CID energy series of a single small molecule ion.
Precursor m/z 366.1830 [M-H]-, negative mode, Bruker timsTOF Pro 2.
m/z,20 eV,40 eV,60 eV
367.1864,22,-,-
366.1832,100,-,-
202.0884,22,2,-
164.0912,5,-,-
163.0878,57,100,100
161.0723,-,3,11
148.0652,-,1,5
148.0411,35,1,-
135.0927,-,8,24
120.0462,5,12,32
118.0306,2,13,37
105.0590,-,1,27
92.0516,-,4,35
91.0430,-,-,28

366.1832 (C21H24N3O3-) rules the low-energy spectrum, and 163.0878 (C9H11N2O-) rules the high-energy one.
Question: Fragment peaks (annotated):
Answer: 202.0884 C12H12NO2-, 163.0878 C9H11N2O-, 161.0723 C9H9N2O-, 148.0411 C8H6NO2-, 135.0927 C8H11N2-, 120.0462 C7H6NO-, 118.0306 C7H4NO-, 105.0590 C7H7N-
Question: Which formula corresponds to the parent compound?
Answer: C21H25N3O3
Question: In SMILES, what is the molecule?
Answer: c1(NC(=O)CN2CC(CC)Oc3ccccc32)cccc(C(=O)N(C)C)c1
